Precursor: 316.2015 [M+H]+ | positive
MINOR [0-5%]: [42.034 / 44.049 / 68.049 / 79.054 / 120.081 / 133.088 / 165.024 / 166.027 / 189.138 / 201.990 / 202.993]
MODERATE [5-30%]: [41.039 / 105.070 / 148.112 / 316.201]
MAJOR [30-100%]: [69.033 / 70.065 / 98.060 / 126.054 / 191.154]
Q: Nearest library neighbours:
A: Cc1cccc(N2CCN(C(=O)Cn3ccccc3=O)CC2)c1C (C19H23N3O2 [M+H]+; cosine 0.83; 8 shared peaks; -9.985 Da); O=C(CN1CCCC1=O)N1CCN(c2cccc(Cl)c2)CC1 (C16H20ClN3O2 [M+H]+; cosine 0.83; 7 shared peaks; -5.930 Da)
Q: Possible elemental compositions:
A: C15H29ClF3N (+0.5 ppm), C18H25N3O2 (-1.4 ppm), C9H27FN7O2P (-1.8 ppm), C10H27ClFN7O (-2.4 ppm), C11H25N9S (-3.6 ppm); 10 CHNOPSFCl formulas within 5 ppm
Q: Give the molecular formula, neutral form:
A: C18H25N3O2
Q: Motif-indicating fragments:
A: 70.065 = pyrrolinium (proline/pyrrolidine immonium)
Q: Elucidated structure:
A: C1(=O)CCCN1CC(=O)N1CCN(c2c(C)cccc2C)CC1
Q: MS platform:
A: Orbitrap ID-X, MSn scans merged into one pseudo-MS2
Q: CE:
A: stepped or merged NCE 20/30/40/60
